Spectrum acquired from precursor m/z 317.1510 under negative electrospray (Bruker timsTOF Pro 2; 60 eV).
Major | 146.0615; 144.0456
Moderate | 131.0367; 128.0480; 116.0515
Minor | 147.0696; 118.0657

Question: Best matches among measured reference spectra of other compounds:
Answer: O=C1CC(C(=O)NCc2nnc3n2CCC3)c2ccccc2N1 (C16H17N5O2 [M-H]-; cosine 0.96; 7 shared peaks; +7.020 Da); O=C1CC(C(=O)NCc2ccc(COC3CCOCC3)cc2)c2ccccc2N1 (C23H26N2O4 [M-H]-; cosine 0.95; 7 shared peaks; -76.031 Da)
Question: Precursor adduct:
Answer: [M-H]-
Question: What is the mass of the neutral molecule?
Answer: 318.1580
Question: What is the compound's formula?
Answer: C17H22N2O4
Question: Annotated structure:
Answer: CN(CCC(=O)O)C(=O)CCCN1C(=O)CCc2ccccc21
